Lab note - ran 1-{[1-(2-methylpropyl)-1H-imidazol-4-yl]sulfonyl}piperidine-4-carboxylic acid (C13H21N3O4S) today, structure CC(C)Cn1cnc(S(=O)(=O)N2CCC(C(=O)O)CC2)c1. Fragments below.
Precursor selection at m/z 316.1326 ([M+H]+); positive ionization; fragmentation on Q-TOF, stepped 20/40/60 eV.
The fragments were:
moz:82.0664, rel:5, ann:C5H8N+; moz:84.0820, rel:3, ann:C5H10N+; moz:130.9918, rel:8, ann:C3H3N2O2S+; moz:160.0183, rel:7; moz:171.0595, rel:3, ann:C7H11N2OS+; moz:173.0750, rel:4; moz:187.0543, rel:30, ann:C7H11N2O2S+; moz:214.0653, rel:3, ann:C8H12N3O2S+; moz:216.0816, rel:12, ann:C8H14N3O2S+; moz:270.1283, rel:32, ann:C12H20N3O2S+; moz:298.1231, rel:27, ann:C13H20N3O3S+; moz:316.1339, rel:100, ann:C13H22N3O4S+
Collision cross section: 171.8
